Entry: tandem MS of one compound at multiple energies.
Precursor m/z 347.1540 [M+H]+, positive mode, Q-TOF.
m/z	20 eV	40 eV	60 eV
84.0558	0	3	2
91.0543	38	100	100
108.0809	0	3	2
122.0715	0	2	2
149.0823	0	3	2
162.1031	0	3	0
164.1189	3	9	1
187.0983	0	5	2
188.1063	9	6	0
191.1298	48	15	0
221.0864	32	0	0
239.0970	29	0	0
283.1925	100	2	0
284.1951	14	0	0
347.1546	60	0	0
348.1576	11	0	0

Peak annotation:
239.0970 C10H15N4OS+, 221.0864 C10H13N4S+, 191.1298 C10H15N4+, 91.0543 C7H7+
Neutral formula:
C17H22N4O2S
Inferred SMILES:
[nH]1nc(C)nc1C1CN(S(=O)(=O)Cc2ccccc2)CC1C1CC1
